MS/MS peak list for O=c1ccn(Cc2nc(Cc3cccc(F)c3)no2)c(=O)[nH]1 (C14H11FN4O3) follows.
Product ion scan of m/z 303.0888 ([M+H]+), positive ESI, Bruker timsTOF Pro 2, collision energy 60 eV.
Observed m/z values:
(82.030,40)
(83.030,48)
(89.039,4)
(97.046,4) (C6H6F+)
(104.049,3)
(109.045,100) (C7H6F+)
(111.049,5)
(124.056,24)
(134.042,2)
(135.048,5)
(151.068,2) (C8H8FN2+)
Ion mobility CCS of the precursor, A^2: 166.3
